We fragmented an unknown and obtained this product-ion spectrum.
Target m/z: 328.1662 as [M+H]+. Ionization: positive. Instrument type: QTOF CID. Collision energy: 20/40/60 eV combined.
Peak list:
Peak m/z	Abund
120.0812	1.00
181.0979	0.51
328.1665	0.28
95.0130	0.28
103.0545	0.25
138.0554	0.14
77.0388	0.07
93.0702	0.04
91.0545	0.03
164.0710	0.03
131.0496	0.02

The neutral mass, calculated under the [M+H]+ assumption, is 328.1662 - 1.0073 = 327.1589 Da.
Formula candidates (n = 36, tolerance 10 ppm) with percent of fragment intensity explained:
C15H22FN3O4 -1.6 ppm, 100%
C18H21N3O3 +1.9 ppm, 100%
C12H22N7O2P +5.1 ppm, 100%
C11H18FN9O2 +6.6 ppm, 100%
Rather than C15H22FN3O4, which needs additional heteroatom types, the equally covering C18H21N3O3 is selected (+1.9 ppm, RDBE 10).
Major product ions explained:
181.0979 C9H13N2O2+, loss of C9H9NO
164.0710 C9H10NO2+, loss of C9H12N2O
138.0554 C7H8NO2+, loss of C11H14N2O
120.0812 C8H10N+, loss of C10H12N2O3; phenylalanine immonium
103.0545 C8H7+, loss of C10H15N3O3
95.0130 C5H3O2+, loss of C13H19N3O
93.0702 C7H9+, loss of C11H13N3O3
91.0545 C7H7+, loss of C11H15N3O3; benzyl/tropylium
77.0388 C6H5+, loss of C12H17N3O3; phenyl
Fragmentation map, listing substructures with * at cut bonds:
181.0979 *N1CCN(C(=O)c2ccco2)CC1
164.0710 *CCN(CC*)C(=O)c1ccco1
120.0812 *C(N)Cc1ccccc1
103.0545 *C(*)Cc1ccccc1
What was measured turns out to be NC(Cc1ccccc1)C(=O)N1CCN(C(=O)c2ccco2)CC1, i.e. C18H21N3O3.
